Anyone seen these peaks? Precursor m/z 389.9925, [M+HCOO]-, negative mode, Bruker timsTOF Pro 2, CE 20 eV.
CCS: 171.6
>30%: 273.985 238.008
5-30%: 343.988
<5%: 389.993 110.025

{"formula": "C12H9Cl2F4NO2", "precursor_ion": "C13H10Cl2F4NO4-", "neutral_losses": "CH2O2 (formic acid from the adduct) to 343.988", "rdbe": "6", "groups": "amide; alcohol; benzene ring; pyrrolidine; trifluoromethyl; aryl fluoride; aryl chloride", "smiles": "c1c(F)c(Cl)cc(Cl)c1C(=O)N1CCC(O)(C(F)(F)F)C1"}
